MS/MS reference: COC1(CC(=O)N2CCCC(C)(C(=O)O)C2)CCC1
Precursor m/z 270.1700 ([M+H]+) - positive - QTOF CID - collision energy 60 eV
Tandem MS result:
x <- c(68.050, 70.066, 77.039, 79.054, 80.050, 81.070, 82.066, 83.073, 96.045, 96.081, 98.097, 150.129)
i <- c(40, 143, 34, 124, 39, 103, 161, 157, 53, 104, 999, 23)
assignment <- c("C4H6N+", "C4H8N+", "C6H5+", "C6H7+", "C5H6N+", "C6H9+", "C5H8N+", "C5H9N+", "C5H6NO+", "C6H10N+", "C6H12N+", "C10H16N+")
Ion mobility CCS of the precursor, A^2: 158.9
